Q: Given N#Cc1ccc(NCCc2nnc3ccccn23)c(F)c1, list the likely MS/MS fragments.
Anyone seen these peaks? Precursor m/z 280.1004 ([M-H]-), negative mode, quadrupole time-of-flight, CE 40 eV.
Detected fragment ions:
Strong, over 30%: 132.057, 91.031
Medium, 5 to 30%: 135.036, 103.031
Ion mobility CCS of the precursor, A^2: 163.3
